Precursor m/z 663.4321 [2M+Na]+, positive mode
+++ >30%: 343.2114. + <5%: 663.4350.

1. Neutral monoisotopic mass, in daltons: 320.2212
2. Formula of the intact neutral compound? C17H28N4O2
3. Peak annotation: 343.2114 C17H28N4NaO2+
4. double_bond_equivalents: 6
5. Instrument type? Bruker timsTOF Pro 2
6. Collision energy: 20 eV
7. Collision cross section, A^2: 254.4
